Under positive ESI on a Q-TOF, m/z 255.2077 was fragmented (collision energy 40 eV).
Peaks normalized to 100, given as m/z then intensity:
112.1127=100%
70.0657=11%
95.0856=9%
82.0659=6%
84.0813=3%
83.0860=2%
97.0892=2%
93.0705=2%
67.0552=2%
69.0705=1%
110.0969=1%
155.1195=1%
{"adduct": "[M+H]+", "formula": "C14H26N2O2", "smiles": "C1CC1N(CC(C)(C)O)C(=O)NC1CCC1(C)C", "name": "3-cyclopropyl-1-(2,2-dimethylcyclobutyl)-3-(2-hydroxy-2-methylpropyl)urea"}
